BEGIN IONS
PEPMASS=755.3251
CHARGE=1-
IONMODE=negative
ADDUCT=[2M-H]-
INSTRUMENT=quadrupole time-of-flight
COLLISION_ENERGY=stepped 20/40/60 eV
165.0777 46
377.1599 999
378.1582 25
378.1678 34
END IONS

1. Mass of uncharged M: 378.1667
2. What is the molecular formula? C19H21F3N4O
3. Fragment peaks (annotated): 377.1599 C19H20F3N4O-; 165.0777 C7H9N4O-
4. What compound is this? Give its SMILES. CC1(c2ccc(C(F)(F)F)cc2)CCCN1C(=O)c1[nH]nc2c1CNCC2
